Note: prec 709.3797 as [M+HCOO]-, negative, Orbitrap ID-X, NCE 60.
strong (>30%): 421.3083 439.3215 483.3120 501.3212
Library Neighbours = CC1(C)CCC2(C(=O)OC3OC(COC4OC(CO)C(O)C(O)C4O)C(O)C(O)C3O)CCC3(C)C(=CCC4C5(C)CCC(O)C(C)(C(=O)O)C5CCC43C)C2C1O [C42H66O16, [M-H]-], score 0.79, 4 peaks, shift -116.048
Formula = C36H56O11
Fragments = 501.3212 C30H45O6-; 483.3120 C30H43O5-; 439.3215 C29H43O3-
Class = Terpene glycosides
Np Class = Terpenoids; Triterpenoids
Smiles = CC1CCC2(C(=O)OC3OC(CO)C(O)C(O)C3O)CCC3(C)C(=CCC4C5(C)CCC(O)C(C)(C(=O)O)C5CCC43C)C2C1(C)O
Name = Ilexsaponin A1
